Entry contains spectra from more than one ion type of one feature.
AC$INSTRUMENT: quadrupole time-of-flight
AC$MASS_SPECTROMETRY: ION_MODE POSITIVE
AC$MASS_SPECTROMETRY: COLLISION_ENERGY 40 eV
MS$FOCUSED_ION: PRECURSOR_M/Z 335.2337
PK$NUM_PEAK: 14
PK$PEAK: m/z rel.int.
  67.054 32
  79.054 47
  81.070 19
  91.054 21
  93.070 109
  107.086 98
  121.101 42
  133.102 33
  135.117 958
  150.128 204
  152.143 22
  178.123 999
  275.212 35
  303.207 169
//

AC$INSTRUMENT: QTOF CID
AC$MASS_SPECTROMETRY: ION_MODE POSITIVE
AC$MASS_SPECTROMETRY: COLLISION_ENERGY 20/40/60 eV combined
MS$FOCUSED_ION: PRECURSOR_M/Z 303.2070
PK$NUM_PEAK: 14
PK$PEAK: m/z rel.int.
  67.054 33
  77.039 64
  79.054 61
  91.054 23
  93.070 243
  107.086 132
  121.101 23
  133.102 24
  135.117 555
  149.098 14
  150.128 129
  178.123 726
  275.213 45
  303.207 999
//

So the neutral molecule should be 334.2264 from 335.2337 as [M+H]+, 334.2259 from 303.2070 as [M+H-CH3OH]+.
1. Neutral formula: C19H30N2O3
2. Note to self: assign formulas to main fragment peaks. from the [M+H]+ precursor, 303.207 C18H27N2O2+, 178.123 C11H16NO+, 150.128 C10H16N+, 135.117 C10H15+, 93.070 C7H9+
3. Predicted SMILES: COC(=O)C1(CNC(=O)N2CC3CC4CC(C3)CC2C4)CCCC1
